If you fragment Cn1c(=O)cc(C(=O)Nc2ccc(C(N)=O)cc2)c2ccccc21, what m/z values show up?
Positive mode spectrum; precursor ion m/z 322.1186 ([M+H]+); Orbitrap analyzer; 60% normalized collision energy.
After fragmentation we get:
65.0383 3
79.0539 4 C6H7+
89.0382 21 C7H5+
91.0538 4
111.0436 4
120.0440 4 C7H6NO+
121.0280 30
121.0391 6
130.0648 22 C9H8N+
158.0597 100 C10H8NO+
176.0704 3
186.0548 16 C11H8NO2+
